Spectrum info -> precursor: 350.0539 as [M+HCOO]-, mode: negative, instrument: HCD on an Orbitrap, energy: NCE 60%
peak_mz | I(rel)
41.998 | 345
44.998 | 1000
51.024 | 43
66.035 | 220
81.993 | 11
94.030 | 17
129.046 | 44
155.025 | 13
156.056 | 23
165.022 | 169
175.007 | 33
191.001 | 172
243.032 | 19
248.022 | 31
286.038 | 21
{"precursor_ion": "C15H13ClN3O5-", "formula": "C14H12ClN3O3", "groups": "imide; alcohol; nitrile; urea; benzene ring; pyrrolidine; aryl chloride", "smiles": "Cc1c(N2C(=O)C3C(O)CCN3C2=O)ccc(C#N)c1Cl"}
